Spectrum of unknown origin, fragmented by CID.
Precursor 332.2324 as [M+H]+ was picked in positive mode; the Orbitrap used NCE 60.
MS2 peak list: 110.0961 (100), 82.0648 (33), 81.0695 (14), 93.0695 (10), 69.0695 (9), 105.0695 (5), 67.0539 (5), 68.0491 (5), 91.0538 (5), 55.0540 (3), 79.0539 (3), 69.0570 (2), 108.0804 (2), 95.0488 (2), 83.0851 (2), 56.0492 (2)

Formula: C19H29N3O2
Smiles: CCOCc1ccc(CNC(=O)CNC2CCNC23CCC3)cc1
